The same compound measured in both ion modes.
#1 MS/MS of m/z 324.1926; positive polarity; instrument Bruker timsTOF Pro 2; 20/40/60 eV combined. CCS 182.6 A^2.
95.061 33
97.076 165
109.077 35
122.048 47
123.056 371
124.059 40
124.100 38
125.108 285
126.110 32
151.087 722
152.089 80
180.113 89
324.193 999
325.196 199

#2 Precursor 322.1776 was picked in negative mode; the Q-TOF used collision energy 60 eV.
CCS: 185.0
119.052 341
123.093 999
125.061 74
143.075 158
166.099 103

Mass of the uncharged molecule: 323.1853 from 324.1926 as [M+H]+; 323.1849 from 322.1776 as [M-H]-.
FORMULA	C16H25N3O4
FRAGMENTS	from the [M-H]- precursor, 166.099 C8H12N3O-; 125.061 C7H9O2-; 123.093 C7H11N2-; 119.052 C8H7O-
SMILES	CCn1nc(C)c(C(=O)NCC(C(=O)O)C2CCOCC2)c1C
